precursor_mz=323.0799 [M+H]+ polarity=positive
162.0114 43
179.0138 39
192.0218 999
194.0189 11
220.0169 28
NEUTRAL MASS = 322.0720
FORMULA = C15H15ClN2O4
SMILES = OC(=O)C(CC)NC(=O)COc1ccc(Cl)c2cccnc12
NAME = 2-{2-[(5-chloroquinolin-8-yl)oxy]acetamido}butanoic acid
INSTRUMENT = Bruker timsTOF Pro 2
COLLISION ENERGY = 40 eV
CCS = 172.8
